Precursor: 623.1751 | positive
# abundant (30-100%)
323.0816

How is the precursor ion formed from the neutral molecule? [2M+Na]+
Empirical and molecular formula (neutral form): C13H14F2N2O4
Instrument: Bruker timsTOF Pro 2
Which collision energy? 40 eV
CCS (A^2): 218.2
